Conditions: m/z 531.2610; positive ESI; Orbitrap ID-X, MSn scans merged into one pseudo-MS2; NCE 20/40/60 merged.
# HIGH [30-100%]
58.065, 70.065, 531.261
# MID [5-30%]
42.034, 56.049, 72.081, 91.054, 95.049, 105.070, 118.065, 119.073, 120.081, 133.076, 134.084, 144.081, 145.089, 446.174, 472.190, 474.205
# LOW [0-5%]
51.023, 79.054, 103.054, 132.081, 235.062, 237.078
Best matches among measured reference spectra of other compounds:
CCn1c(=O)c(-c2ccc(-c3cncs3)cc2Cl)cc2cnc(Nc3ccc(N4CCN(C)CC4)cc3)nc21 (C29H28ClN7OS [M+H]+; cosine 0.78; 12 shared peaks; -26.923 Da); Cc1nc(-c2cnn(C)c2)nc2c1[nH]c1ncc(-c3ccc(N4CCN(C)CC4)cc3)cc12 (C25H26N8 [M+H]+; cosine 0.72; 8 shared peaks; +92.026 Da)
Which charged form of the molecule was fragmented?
[M+H]+
What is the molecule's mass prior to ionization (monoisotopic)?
530.2543
Candidate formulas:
C23H40F2O11 (-0.3 ppm), C31H30N8O (-1.0 ppm), C22H45Cl2N4O4P (-3.4 ppm), C22H37Cl2FN10 (-5.0 ppm); 151 CHNOPSFCl formulas within 5 ppm
Determine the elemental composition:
C31H30N8O
Structural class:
Organoheterocyclic compounds > Diazinanes > Piperazines
Which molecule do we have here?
Lck Inhibitor
Which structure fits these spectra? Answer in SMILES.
Cc1cccc(C)c1-n1c(=O)c2cnc(Nc3ccc(N4CCN(C)CC4)cc3)nc2n2c3ccccc3nc12
